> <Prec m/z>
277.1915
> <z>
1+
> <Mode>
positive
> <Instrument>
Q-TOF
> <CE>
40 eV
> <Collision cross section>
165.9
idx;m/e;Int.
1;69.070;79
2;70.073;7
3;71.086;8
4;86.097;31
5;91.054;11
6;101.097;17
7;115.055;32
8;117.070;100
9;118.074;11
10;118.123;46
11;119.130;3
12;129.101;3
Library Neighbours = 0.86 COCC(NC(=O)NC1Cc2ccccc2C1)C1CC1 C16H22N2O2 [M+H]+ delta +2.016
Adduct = [M+H]+
Formula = C16H24N2O2
Fragments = 118.123 C6H16NO+; 117.070 C9H9+; 69.070 C5H9+
Diagnostic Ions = 91.054 = benzyl/tropylium
Rdbe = 6
Smiles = C1c2ccccc2CC1NC(=O)NC(COC)C(C)C
Name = 1-(2,3-dihydro-1H-inden-2-yl)-3-(1-methoxy-3-methylbutan-2-yl)urea
